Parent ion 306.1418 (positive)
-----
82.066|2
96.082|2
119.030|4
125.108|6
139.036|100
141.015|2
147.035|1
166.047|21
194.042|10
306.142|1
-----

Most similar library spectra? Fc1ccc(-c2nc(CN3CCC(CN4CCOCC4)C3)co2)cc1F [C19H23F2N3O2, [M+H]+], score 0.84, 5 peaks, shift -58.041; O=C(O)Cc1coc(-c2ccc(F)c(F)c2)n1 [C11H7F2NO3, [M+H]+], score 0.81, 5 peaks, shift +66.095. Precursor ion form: [M+H]+. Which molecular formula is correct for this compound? C16H17F2N3O. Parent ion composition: C16H18F2N3O+. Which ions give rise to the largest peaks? 194.042 C10H6F2NO+; 166.047 C9H6F2N+; 125.108 C7H13N2+. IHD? 9. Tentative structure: Fc1ccc(-c2nc(CN3CC4CCC(C3)N4)co2)cc1F. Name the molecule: 3-{[2-(3,4-difluorophenyl)-1,3-oxazol-4-yl]methyl}-3,8-diazabicyclo[3.2.1]octane. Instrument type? Bruker timsTOF Pro 2. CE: 40 eV. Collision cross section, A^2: 171.3.
